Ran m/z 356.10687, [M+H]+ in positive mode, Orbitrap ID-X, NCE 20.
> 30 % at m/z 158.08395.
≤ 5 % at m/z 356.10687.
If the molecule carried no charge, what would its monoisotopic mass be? 355.0991
Formula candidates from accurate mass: C12H16F3N3O6 (+1.3 ppm), C18H17N3O3S (+1.5 ppm), C9H21Cl2F2N5O3 (+1.8 ppm), C9H17F4N3O7 (-1.9 ppm), C10H18F5N3O3S (+1.9 ppm); 47 CHNOPSFCl formulas within 5 ppm
Determine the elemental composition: C18H17N3O3S
Assigned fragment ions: 158.08395 C10H10N2+
Tentative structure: c1cnc2c(N(C)S(=O)(=O)c3ccc(C(=O)NC)cc3)cccc2c1
